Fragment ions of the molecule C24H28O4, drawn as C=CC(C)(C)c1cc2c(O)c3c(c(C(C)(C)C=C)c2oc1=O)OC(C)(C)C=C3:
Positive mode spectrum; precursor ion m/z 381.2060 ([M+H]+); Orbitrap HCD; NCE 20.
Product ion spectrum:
# +++, above 30% of base peak
381.206 [C24H29O4+]
# ++, 5-30%
325.143 [C20H21O4+]
# +, below 5%
313.145 [C19H21O4+] 339.159 [C21H23O4+]
